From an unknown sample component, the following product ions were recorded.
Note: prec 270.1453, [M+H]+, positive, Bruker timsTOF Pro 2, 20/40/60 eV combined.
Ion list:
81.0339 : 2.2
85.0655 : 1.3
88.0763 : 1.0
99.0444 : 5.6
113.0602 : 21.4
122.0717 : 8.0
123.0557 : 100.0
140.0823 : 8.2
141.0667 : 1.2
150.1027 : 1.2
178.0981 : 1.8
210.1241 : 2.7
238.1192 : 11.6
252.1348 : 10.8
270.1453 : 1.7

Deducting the [M+H]+ adduct from the precursor gives 270.1453 - 1.0073 = 269.1380 Da.
15 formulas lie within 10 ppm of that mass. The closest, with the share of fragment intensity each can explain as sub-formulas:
C12H19N3O4 +1.7 ppm, 100%
C10H24NO5P -4.4 ppm, 83%
C11H24ClNO4 -5.1 ppm, 77%
C10H16FN7O -7.5 ppm, 100%
C11H22F2NO2P +8.9 ppm, 98%
Tied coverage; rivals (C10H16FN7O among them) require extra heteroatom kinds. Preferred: C12H19N3O4, +1.7 ppm, RDBE 5.
Main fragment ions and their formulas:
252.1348 C12H18N3O3+, loss of water (H2O)
238.1192 C11H16N3O3+, loss of methanol (CH4O)
140.0823 C6H10N3O+, loss of C6H10O3
123.0557 C6H7N2O+, loss of C6H13NO3
122.0717 C6H8N3+, loss of C6H12O4
113.0602 C6H9O2+, loss of C6H11N3O2
99.0444 C5H7O2+, loss of C7H13N3O2
Assign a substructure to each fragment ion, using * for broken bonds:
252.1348 *C(=O)CC(C)(COC)NC(=O)c1cc(C)n(C)n1
238.1192 *CC(C)(CC(=O)O)NC(=O)c1cc(C)n(C)n1
140.0823 *NC(=O)c1cc(C)n(C)n1
123.0557 *C(=O)c1cc(C)n(C)n1
Solution: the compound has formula C12H19N3O4 and SMILES COCC(C)(CC(=O)O)NC(=O)c1cc(C)n(C)n1.
